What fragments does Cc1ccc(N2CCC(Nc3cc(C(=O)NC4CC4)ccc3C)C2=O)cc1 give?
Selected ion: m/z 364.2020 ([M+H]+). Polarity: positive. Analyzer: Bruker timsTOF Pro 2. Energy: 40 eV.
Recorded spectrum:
# big peaks (>30%)
307.1445; 246.1155; 233.1081; 175.0996; 146.0971; 120.0812
# mid-size peaks (5-30%)
261.1394; 174.0918
Collision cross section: 192.7
